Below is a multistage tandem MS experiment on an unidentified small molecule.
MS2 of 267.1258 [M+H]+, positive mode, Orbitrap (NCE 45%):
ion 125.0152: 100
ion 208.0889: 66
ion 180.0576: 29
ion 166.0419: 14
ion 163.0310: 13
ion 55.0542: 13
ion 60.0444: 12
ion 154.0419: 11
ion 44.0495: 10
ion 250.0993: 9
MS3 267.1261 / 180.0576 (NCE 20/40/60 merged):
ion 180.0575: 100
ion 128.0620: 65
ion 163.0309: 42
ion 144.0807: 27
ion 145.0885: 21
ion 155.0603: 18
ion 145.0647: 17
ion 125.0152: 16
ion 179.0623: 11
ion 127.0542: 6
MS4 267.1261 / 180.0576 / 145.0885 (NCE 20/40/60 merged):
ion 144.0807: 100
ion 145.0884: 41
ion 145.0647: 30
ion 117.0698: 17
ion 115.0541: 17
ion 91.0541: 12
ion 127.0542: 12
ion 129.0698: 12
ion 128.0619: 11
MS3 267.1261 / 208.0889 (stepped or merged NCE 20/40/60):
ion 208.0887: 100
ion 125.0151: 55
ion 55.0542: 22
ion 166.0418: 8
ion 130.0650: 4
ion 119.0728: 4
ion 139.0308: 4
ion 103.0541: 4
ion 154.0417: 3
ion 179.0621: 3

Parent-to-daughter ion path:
C14H20ClN2O+, minus C4H9NO gives C10H11ClN+, minus Cl gives C10H11N+
C14H20ClN2O+, minus C2H5NO gives C12H15ClN+
formula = C14H19ClN2O
smiles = CC(=O)NC1CCNC(Cc2ccc(Cl)cc2)C1
